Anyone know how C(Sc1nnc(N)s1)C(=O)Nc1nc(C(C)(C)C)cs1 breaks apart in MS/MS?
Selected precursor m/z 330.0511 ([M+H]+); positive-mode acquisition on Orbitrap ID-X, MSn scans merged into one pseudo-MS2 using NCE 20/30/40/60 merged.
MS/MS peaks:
43.029 (43)
59.990 (31) "CH2NS+"
70.040 (35)
98.035 (78)
141.048 (36) "C6H9N2S+"
142.056 (35) "C6H10N2S+"
157.079 (92) "C7H13N2S+"
173.979 (100) "C4H4N3OS2+"
